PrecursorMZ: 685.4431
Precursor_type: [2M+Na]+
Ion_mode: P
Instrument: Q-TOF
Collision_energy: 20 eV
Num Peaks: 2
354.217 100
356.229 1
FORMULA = C19H29N3O2
RDBE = 7
